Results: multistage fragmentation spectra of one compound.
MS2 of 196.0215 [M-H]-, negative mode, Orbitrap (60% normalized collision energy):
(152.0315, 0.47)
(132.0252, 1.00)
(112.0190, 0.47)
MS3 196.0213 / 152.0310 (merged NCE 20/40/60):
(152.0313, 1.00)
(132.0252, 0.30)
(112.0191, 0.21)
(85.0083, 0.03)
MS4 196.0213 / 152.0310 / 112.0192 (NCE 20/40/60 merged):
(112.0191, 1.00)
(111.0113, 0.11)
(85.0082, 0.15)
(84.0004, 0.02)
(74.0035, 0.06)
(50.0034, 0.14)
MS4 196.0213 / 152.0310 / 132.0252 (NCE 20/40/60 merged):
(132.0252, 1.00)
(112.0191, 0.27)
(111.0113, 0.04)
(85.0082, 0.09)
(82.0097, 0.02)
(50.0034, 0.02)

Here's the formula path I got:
C9H4F2NO2-, minus CO2 gives C8H4F2N-, minus F2H2 gives C8H2N-
C9H4F2NO2-, minus CO2 gives C8H4F2N-, minus FH gives C8H3FN-
Give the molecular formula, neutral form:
C9H5F2NO2
Top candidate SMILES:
O=C(O)c1cc2c(F)ccc(F)c2[nH]1
